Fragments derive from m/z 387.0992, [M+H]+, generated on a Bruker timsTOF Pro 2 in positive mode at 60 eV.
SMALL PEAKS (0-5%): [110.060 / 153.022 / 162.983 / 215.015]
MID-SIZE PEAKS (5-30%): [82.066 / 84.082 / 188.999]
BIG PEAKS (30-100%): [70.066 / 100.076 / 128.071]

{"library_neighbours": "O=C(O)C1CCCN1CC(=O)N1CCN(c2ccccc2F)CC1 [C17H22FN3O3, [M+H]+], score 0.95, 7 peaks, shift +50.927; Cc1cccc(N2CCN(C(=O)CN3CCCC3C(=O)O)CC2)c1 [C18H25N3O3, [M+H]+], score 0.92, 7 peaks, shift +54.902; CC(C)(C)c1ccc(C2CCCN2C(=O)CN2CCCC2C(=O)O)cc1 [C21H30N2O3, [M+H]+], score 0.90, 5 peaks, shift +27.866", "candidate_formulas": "C23H10N6O (+0.8 ppm), C16H20Cl2N4O3 (+1.8 ppm), C21H15N4O2P (-3.5 ppm), C19H24ClFOS2 (-5.7 ppm), C11H16F2N4O9 (+8.8 ppm); 184 CHNOPSFCl formulas within 10 ppm", "formula": "C16H20Cl2N4O3", "precursor_ion": "C16H21Cl2N4O3+", "fragments": "188.999 C7H7Cl2N2+, 128.071 C6H10NO2+, 100.076 C5H10NO+, 82.066 C5H8N+, 70.066 C4H8N+", "rdbe": "8", "groups": "carboxylic acid; amide; tertiary amine; pyridine; piperazine; pyrrolidine; aryl chloride", "smiles": "C(=O)(O)C1CCCN1CC(=O)N1CCN(c2ncc(Cl)cc2Cl)CC1"}
